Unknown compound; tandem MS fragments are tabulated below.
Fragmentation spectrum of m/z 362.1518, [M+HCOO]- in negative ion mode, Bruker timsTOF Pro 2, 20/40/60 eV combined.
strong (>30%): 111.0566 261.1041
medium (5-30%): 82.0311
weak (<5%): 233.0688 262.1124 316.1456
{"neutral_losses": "CH2O2 (formic acid from the adduct) to 316.1456", "formula": "C17H20FN3O2", "smiles": "C#CCNC(=O)CNC(=O)NCC1(c2ccc(F)cc2)CCC1", "name": "2-[({[1-(4-fluorophenyl)cyclobutyl]methyl}carbamoyl)amino]-N-(prop-2-yn-1-yl)acetamide"}
